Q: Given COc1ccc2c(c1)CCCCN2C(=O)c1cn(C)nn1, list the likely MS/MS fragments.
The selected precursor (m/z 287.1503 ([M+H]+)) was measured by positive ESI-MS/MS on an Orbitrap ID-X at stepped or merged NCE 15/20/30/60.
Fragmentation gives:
big peaks, >30% at m/z 218.118,259.145.
mid-size peaks, 5-30% at m/z 42.034 [C2H4N+],148.076 [C9H10NO+],176.071 [C10H10NO2+],203.094 [C12H13NO2+],244.121,287.151 [C15H19N4O2+].
